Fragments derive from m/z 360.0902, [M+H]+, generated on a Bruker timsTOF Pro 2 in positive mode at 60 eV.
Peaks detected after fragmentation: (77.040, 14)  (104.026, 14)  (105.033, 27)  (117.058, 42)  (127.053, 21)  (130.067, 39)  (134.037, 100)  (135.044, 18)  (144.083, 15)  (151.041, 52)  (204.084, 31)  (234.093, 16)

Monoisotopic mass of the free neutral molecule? 359.0827
Major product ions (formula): 135.044 C8H7O2+; 134.037 C8H6O2+; 127.053 C10H7+; 117.058 C8H7N+; 105.033 C7H5O+; 104.026 C7H4O+; 77.040 C6H5+
m/z 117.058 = C8H7N+
From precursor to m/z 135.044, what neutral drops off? C10H11NO3S
Candidate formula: C18H17NO5S
RDB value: 11
Structure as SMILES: COc1cc(S(=O)(=O)N2CC3(CC3)c3ccccc32)ccc1C(=O)O
